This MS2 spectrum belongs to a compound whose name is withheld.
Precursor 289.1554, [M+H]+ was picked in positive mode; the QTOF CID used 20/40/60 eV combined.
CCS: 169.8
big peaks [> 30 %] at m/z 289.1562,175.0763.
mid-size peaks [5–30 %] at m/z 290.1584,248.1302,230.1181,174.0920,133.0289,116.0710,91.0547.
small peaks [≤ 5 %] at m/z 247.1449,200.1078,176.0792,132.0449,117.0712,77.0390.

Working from [M+H]+: M = 289.1554 - 1.0073 = 288.1481 Da.
Formula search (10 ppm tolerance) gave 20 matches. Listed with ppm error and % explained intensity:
C16H20N2O3 +2.5 ppm, 82%
C10H21N6O2P +6.1 ppm, 74%
C9H17FN8O2 +7.9 ppm, 76%
best_formula=C16H20N2O3 ppm_error=+2.5 rdbe=8
Annotated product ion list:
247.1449 C14H19N2O2+, loss of ketene (C2H2O)
230.1181 C14H16NO2+, loss of C2H5NO
200.1078 C13H14NO+, loss of C3H7NO2
175.0763 C11H11O2+, loss of C5H10N2O
174.0920 C11H12NO+, loss of C5H9NO2
133.0289 C8H5O2+, loss of C8H16N2O
91.0547 C7H7+, loss of C9H14N2O3; benzyl/tropylium
Best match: CC(=O)N1CC(NC(=O)c2ccc3c(c2)CC(C)(C)O3)C1 [C16H20N2O3]
